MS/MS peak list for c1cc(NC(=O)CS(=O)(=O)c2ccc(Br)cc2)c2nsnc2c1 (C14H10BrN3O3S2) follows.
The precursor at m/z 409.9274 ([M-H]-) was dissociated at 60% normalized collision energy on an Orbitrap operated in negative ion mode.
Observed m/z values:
strong (>30%): 78.9183 [Br-] 258.9062 [C8H4BrO3S-]
medium (5-30%): 63.9619 [O2S-] 150.0124 210.9392
weak (<5%): 60.9748 [CHOS-] 178.9801 [C8H3O3S-] 241.9033
